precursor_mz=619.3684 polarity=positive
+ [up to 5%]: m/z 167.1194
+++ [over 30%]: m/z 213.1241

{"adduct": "[2M+H]+", "formula": "C14H23N5O3", "smiles": "CCc1nncn1CCNC(=O)N1CCC(C)(C(=O)O)CC1", "name": "1-{[2-(3-ethyl-4H-1,2,4-triazol-4-yl)ethyl]carbamoyl}-4-methylpiperidine-4-carboxylic acid", "instrument": "Bruker timsTOF Pro 2", "collision_energy": "60 eV", "ccs": "233.7"}
